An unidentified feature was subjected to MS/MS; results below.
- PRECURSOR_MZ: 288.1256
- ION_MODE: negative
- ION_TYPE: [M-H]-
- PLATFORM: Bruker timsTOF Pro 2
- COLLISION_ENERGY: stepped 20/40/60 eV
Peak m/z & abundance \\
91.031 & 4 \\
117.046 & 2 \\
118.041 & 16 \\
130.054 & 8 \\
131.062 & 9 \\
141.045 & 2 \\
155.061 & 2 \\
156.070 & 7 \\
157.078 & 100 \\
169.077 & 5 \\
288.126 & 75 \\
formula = C17H15N5
smiles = N#Cc1ccc(N2CCCC2c2nc3ccccc3[nH]2)nc1
